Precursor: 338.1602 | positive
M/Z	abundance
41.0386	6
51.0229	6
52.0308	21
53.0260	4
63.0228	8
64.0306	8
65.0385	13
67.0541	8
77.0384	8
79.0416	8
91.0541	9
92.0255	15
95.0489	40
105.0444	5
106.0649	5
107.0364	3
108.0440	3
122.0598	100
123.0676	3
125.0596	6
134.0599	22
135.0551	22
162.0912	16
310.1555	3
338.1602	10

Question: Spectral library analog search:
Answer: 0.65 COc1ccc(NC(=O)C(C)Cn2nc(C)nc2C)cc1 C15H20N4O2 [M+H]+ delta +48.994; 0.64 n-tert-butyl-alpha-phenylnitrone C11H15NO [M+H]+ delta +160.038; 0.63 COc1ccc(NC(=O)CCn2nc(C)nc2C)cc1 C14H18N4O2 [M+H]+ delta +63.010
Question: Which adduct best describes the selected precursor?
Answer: [M+H]+
Question: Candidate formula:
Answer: C18H19N5O2
Question: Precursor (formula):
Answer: C18H20N5O2+
Question: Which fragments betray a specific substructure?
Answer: 77.0384 = phenyl
Question: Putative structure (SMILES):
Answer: CCN(C(=O)c1nnn(-c2ccc(OC)cc2)n1)c1ccccc1C
Question: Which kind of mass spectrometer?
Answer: Orbitrap ID-X, MSn scans merged into one pseudo-MS2
Question: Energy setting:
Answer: stepped or merged NCE 15/20/40/60
